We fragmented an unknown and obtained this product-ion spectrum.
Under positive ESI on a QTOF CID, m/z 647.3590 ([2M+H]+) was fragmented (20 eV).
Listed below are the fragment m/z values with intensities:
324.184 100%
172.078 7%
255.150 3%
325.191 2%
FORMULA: C18H21N5O
SMILES: c12ccccc1n(CC)cc2C(=O)N1CCCC1Cn1cncn1
NAME: 1-ethyl-3-{2-[(1H-1,2,4-triazol-1-yl)methyl]pyrrolidine-1-carbonyl}-1H-indole
